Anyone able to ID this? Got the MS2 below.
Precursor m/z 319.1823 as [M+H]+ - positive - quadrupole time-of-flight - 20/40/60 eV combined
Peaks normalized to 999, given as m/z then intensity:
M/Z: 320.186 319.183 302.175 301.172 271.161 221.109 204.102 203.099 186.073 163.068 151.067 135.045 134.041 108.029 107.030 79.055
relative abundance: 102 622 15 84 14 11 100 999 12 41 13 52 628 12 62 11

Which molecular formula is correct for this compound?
C18H23FN2O2
What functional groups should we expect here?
alcohol, tertiary amine, nitrile, benzene ring, pyrrolidine, aryl fluoride
Best-matching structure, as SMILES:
CC1(O)CCOCC1C1CCCN1Cc1cc(F)ccc1C#N
